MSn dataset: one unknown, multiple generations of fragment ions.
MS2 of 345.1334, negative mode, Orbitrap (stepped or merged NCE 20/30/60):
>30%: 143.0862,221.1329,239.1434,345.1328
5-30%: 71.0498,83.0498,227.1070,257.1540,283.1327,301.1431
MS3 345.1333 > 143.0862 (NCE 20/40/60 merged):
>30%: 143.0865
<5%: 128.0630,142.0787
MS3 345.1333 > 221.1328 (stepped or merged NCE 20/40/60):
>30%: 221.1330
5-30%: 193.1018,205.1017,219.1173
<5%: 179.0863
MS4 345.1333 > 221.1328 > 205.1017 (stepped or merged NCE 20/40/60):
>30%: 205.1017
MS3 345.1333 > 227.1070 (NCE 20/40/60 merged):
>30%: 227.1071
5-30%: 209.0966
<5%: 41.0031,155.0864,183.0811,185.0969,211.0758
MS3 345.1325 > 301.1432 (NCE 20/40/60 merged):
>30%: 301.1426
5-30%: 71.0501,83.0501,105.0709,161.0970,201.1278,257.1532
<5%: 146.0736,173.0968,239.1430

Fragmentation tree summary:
C19H21O6- -(C8H10O6)-> C11H11-
C19H21O6- -(C2H4O6)-> C17H17- -(CH4)-> C16H13-
C19H21O6- -(C4H6O4)-> C15H15O2-
C19H21O6- -(CO2)-> C18H21O4-
Q: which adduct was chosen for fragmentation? [M-H]-. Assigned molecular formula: C19H22O6. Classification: Lipids and lipid-like molecules > Prenol lipids > Diterpenoids. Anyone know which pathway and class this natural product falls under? Terpenoids / Diterpenoids / Gibberellins. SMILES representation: C=C1CC23CC1(O)CCC2C12C=CC(O)C(C)(C(=O)O1)C2C3C(=O)O. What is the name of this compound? Gibberellins. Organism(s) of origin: Prunus persica, Prunus davidiana, Prunus cerasus, Prunus avium and 21 more.
